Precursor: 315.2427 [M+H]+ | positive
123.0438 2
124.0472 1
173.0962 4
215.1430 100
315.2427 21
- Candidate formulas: C10H28F2N8O (0.0 ppm), C20H30N2O (-1.2 ppm), C13H27FN8 (+3.7 ppm); 5 CHNOPSFCl formulas within 5 ppm
- Which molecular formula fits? C20H30N2O
- Interpreted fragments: 215.1430 C15H19O+; 173.0962 C12H13O+
- Annotated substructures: ketone; tertiary amine; benzene ring; piperazine
- Propose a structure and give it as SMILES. CN1CCN(CCCC(=O)c2ccc(C3CCCC3)cc2)CC1
- Instrument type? Orbitrap ID-X
- Which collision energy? NCE 30%
